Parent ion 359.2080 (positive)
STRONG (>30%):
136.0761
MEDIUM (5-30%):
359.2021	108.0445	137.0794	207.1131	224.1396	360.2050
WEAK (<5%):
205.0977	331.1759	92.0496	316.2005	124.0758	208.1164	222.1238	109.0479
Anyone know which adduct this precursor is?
[M+H]+
Formulas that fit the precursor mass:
C19H26N4O3 (+0.7 ppm), C12H23FN10O2 (+5.0 ppm), C13H31ClN4O5 (+6.8 ppm), C19H31FO3S (+8.2 ppm); 44 CHNOPSFCl formulas within 10 ppm
Which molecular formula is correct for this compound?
C19H26N4O3
Tentative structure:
CCOc1ncccc1CNC(=O)c1nn(CC)c2c1CC(C)OC2C
MS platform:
Bruker timsTOF Pro 2
Which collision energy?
20 eV
Collision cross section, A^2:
189.2
